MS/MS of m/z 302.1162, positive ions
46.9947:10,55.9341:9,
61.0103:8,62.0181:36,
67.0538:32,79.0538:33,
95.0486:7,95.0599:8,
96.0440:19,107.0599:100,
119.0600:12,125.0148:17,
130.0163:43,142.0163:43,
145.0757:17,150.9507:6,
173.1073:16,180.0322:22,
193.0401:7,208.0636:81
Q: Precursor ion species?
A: [M+H]+
Q: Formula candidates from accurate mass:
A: C15H16ClN5 (-1.7 ppm), C10H13F2N7O2 (-3.2 ppm), C12H25ClFNS2 (-3.9 ppm), C8H12F5N7 (+4.9 ppm); 22 CHNOPSFCl formulas within 5 ppm
Q: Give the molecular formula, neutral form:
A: C15H16ClN5
Q: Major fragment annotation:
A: 208.0636 C10H11ClN3+, 142.0163 C5H5ClN3+, 130.0163 C4H5ClN3+, 107.0599 C6H7N2+, 79.0538 C6H7+
Q: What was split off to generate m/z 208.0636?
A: C5H6N2
Q: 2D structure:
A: Clc1cnc(N2CCC3CN(c4ccccn4)CC32)nc1
Q: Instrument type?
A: Orbitrap ID-X
Q: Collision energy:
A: NCE 60%
